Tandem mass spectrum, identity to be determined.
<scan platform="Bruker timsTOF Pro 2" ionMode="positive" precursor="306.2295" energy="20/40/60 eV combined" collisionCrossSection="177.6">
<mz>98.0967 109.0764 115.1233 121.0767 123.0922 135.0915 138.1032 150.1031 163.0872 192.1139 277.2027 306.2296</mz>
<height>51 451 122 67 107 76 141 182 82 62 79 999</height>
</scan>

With [M+H]+ as the ion type, we get M = 306.2295 - 1.0073 = 305.2222.
7 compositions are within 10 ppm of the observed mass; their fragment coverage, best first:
C16H27N5O +2.2 ppm, 95%
C13H28FN5O2 -1.6 ppm, 18%
C14H32N3O2P -3.2 ppm, 12%
C15H32ClN3O -3.8 ppm, 12%
On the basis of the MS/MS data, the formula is C16H27N5O (+2.2 ppm; 6 rings and double bonds).
Peak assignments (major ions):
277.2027 C15H25N4O+, loss of CH3N
163.0872 C9H11N2O+, loss of C7H17N3
150.1031 C8H12N3+, loss of C8H16N2O
138.1032 C7H12N3+, loss of C9H16N2O
123.0922 C7H11N2+, loss of C9H17N3O
115.1233 C6H15N2+, loss of C10H13N3O
109.0764 C6H9N2+, loss of C10H19N3O
Give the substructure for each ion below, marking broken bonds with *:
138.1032 *NCC(*)c1cnn(C)c1C
123.0922 *CC(*)c1cnn(C)c1C
115.1233 *N1CCNC(C)(C)C1
109.0764 *C(*)c1cnn(C)c1C
Best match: 1-[(3R,4S)-4-(1,5-dimethyl-1H-pyrazol-4-yl)pyrrolidine-3-carbonyl]-3,3-dimethylpiperazine (C16H27N5O), SMILES Cc1c(C2CNCC2C(=O)N2CCNC(C)(C)C2)cnn1C
